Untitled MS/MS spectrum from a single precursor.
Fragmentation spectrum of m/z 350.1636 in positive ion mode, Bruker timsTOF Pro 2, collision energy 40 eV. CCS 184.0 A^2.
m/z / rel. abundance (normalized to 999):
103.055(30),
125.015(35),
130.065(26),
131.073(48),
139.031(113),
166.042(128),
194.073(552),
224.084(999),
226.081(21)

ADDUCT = [M+H]+
NEUTRAL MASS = 349.1557
FRAGMENTS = 224.084 C12H15ClNO+; 194.073 C11H13ClN+; 166.042 C9H9ClN+
DIAGNOSTIC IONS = 125.015 = chlorobenzyl
FORMULA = C18H24ClN3O2
SMILES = CC1COC(c2cccc(Cl)c2)CN1CCC(=O)N(C)CCC#N
